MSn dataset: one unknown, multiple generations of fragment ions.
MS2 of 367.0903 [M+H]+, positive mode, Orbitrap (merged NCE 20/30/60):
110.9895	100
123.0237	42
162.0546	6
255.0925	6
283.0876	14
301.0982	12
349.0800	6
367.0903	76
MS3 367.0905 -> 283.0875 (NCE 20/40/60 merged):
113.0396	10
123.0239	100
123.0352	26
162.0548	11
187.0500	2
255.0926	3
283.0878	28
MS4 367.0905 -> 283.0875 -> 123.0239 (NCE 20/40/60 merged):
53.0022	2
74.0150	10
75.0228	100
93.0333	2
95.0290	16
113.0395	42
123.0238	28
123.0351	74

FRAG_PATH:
C20H16FN2O2S+ -(C4H4S)-> C16H12FN2O2+ -(C9H8N2O)-> C7H4FO+
Determine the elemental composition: C20H15FN2O2S. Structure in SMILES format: O=C(Nc1ccc2c(c1)N(C(=O)c1cccs1)CC2)c1ccc(F)cc1.
